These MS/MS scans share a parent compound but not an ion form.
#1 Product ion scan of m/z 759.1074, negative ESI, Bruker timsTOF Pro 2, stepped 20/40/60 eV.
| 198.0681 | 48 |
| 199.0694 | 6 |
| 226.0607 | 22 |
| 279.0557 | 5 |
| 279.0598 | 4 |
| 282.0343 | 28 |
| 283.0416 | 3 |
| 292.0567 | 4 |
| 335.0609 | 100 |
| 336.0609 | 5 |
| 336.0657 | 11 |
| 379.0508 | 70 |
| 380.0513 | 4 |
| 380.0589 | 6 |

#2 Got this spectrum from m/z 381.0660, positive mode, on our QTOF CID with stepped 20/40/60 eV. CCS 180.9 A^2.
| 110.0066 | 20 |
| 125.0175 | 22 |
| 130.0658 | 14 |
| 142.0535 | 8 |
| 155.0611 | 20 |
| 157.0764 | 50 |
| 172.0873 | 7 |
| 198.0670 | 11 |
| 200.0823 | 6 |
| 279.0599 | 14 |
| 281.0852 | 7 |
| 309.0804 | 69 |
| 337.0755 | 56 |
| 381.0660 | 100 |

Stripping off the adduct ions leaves 380.0573 from 759.1074 as [2M-H]-; 380.0587 from 381.0660 as [M+H]+.
Question: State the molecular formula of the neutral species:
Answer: C18H12N4O4S
Question: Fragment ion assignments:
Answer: from the [M+H]+ precursor, 337.0755 C17H13N4O2S+, 309.0804 C16H13N4OS+, 281.0852 C15H13N4S+, 130.0658 C9H8N+
Question: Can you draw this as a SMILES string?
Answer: O=C1CCC2(C(=O)O)N1c1ccccc1-c1nc(=O)c(-c3cccs3)nn12
